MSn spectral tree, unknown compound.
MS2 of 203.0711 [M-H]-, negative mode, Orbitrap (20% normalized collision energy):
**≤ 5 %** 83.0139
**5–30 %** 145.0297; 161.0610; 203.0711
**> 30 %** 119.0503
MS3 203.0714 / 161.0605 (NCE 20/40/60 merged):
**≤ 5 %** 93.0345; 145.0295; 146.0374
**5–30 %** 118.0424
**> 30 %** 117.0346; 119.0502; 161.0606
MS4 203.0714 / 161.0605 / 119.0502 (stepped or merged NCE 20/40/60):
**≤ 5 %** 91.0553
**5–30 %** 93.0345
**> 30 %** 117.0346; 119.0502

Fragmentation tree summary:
C12H11O3-, minus C2H2O gives C10H9O2-, minus C2H2O gives C8H7O-
FORMULA	C12H12O3
CLASS	Benzene and substituted derivatives / Styrenes
SMILES	CC(=O)C=C(O)C=Cc1ccc(O)cc1
